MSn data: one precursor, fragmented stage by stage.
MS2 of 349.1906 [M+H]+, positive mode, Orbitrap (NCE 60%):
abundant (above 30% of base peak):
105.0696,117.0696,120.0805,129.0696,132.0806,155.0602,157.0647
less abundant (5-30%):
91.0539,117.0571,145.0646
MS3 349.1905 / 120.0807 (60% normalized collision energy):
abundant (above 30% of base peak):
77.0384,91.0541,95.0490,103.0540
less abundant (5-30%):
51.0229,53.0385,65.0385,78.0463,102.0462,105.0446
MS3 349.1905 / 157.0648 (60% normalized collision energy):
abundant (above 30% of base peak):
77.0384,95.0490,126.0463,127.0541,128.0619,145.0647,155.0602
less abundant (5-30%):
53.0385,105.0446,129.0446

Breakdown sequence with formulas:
C22H25N2O2+, minus C14H15NO2 gives C8H10N+
C22H25N2O2+, minus C11H16N2O gives C11H9O+
Question: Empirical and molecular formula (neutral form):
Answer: C22H24N2O2
Question: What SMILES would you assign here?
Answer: CN(C)C(CNC(=O)COc1ccc2ccccc2c1)c1ccccc1
